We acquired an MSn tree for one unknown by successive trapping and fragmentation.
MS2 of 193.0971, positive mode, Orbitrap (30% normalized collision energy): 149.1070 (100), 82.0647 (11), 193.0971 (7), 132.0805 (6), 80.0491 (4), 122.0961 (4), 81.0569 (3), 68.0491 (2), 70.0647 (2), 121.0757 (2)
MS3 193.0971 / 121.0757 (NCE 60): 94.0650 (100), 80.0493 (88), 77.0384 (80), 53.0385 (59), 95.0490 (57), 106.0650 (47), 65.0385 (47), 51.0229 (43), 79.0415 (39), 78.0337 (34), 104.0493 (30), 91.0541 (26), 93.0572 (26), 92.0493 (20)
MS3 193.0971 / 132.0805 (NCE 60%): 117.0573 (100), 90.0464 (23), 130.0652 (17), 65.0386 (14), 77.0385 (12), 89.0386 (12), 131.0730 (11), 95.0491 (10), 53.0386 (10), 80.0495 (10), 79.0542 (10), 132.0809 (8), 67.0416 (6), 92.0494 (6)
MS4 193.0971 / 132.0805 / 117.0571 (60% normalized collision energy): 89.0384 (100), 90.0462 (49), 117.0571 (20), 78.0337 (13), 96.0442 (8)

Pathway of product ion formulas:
C10H13N2O2+, minus C3H4O2 gives C7H9N2+
C10H13N2O2+, minus CH3NO2 gives C9H10N+, minus CH3 gives C8H7N+
Q: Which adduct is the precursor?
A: [M+H]+
Q: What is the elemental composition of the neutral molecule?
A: C10H12N2O2
Q: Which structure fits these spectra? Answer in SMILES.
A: O=C(O)c1ccncc1N1CCCC1
